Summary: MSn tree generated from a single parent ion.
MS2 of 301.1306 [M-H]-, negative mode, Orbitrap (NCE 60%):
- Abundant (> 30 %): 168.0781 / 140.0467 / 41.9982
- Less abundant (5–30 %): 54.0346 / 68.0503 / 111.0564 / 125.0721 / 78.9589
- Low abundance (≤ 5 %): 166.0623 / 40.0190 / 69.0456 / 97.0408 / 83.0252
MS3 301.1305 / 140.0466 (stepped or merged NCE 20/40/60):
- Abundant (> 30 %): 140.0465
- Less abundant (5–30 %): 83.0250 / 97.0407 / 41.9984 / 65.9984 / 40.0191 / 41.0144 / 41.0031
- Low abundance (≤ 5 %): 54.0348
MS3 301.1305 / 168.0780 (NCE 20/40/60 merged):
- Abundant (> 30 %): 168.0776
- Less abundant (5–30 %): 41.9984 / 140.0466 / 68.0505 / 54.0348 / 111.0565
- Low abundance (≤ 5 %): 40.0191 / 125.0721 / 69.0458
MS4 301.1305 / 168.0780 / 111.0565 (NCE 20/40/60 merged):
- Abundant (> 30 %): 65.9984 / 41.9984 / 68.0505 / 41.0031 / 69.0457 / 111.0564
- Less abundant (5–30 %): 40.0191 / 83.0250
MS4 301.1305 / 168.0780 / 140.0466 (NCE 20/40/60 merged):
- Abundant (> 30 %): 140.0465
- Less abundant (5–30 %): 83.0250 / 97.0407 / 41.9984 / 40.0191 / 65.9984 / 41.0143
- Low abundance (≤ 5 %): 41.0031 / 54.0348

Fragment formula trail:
C15H17N4O3-, minus C10H11NO gives C5H6N3O2-
C15H17N4O3-, minus C8H7NO gives C7H10N3O2-, minus C2H3NO gives C5H7N2O-
C15H17N4O3-, minus C8H7NO gives C7H10N3O2-, minus C2H4 gives C5H6N3O2-
What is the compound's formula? C15H18N4O3. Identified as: 4-methoxybenzaldehyde ethyl(1-methyl-2,6-dioxo-1,2,3,6-tetrahydropyrimidin-4-yl)hydrazone. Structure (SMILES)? CCN(N=Cc1ccc(OC)cc1)c1cc(=O)n(C)c(=O)[nH]1.
